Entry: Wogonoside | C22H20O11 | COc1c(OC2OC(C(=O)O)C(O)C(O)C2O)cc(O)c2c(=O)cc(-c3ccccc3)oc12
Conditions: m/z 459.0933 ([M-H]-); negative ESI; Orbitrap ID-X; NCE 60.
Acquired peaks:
(57.0345 5) C3H5O-
(59.0137 17) C2H3O2-
(71.0138 13) C3H3O2-
(75.0087 4) C2H3O3-
(85.0295 16) C4H5O2-
(87.0087 4) C3H3O3-
(95.0138 4) C5H3O2-
(99.0088 7) C4H3O3-
(110.0010 3) C5H2O3-
(113.0245 3) C5H5O3-
(163.0037 20)
(165.9908 5)
(184.0527 6)
(196.0525 5)
(198.0318 6)
(224.0473 3) C14H8O3-
(239.0342 5) C14H7O4-
(240.0421 3) C14H8O4-
(267.0288 3) C15H7O5-
(268.0364 100) C15H8O5-
